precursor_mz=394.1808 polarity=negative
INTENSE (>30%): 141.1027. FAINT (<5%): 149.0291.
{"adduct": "[M+HCOO]-", "formula": "C18H27N3O2S", "fragments": "141.1027 C7H13N2O-", "groups": "amide; urea; thioether; benzene ring; piperidine", "smiles": "CCSc1ccc(C(C)NC(=O)N2CCC(CC(N)=O)CC2)cc1", "instrument": "Bruker timsTOF Pro 2", "collision_energy": "40 eV", "ccs": "196.2"}
